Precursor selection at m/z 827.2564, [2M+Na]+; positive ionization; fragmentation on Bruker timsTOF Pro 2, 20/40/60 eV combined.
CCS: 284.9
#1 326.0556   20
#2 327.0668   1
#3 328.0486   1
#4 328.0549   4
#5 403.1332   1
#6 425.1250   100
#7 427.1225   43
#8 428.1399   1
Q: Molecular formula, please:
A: C21H23ClN2O4
Q: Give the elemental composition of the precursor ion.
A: C42H46Cl2N4NaO8+
